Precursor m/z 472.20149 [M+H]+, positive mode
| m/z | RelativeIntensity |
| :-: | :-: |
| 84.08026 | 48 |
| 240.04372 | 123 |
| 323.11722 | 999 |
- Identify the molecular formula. C23H29N5O4S
- From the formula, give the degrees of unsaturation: 12
- Structure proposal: CCc1ccccc1NC(=O)C1CCCCN1S(=O)(=O)c1ccc2c(c1)nnn2CCOC
- Which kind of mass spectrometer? Orbitrap ID-X
- Energy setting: NCE 30%
